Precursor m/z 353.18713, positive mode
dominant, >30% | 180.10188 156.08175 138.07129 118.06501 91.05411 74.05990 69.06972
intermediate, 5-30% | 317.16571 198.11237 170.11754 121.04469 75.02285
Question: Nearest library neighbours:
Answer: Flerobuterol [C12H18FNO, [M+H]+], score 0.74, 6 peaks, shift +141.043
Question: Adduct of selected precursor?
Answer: [M+H]+
Question: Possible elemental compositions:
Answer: C18H25FN2O4 (+0.1 ppm), C15H30Cl2N4O (+0.5 ppm), C14H24N8OS (+1.3 ppm), C19H21FN6 (-3.7 ppm), C16H30FO5P (-4.6 ppm); 22 CHNOPSFCl formulas within 5 ppm
Question: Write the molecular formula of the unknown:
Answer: C18H25FN2O4
Question: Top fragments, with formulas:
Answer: 156.08175 C8H11FNO+, 138.07129 C8H9FN+, 69.06972 C5H9+
Question: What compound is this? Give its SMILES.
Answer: C(=O)(NCC(O)c1ccccc1F)C(NC(=O)C1CCCC1)C(C)O
Question: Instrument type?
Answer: Orbitrap ID-X, MSn scans merged into one pseudo-MS2
Question: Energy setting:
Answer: NCE 15/20/40/60 merged
